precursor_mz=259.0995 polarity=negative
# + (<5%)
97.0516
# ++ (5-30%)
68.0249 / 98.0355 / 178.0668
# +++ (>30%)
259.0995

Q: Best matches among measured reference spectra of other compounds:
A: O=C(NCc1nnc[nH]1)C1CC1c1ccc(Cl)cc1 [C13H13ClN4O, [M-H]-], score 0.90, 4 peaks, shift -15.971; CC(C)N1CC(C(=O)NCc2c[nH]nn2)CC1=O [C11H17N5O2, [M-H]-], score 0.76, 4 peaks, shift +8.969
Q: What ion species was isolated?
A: [M-H]-
Q: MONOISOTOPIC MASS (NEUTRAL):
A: 260.1073
Q: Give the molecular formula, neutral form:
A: C13H13FN4O
Q: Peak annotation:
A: 178.0668 C10H9FNO-; 68.0249 C2H2N3-
Q: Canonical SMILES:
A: O=C(NCc1ncn[nH]1)C1CC1c1ccc(F)cc1
Q: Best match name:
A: (1R,2R)-2-(4-fluorophenyl)-N-[(4H-1,2,4-triazol-3-yl)methyl]cyclopropane-1-carboxamide
Q: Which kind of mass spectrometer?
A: Orbitrap ID-X
Q: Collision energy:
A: NCE 20
